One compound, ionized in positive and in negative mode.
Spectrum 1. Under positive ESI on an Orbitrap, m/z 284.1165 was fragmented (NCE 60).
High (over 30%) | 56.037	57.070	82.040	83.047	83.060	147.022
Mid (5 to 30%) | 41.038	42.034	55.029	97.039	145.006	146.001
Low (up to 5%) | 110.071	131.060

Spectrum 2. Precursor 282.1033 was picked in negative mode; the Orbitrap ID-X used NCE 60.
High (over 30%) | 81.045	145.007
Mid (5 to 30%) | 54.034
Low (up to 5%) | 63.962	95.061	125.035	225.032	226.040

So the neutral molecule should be 283.1092 from 284.1165 as [M+H]+, 283.1106 from 282.1033 as [M-H]-.
{"formula": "C11H17N5O2S", "fragments": "from the [M+H]+ precursor, 147.022 C4H7N2O2S+, 83.060 C4H7N2+, 83.047 C3H5N3+, 82.040 C3H4N3+, 57.070 C4H9+", "smiles": "Cn1nccc1S(=O)(=O)Nc1cnn(C(C)(C)C)c1"}
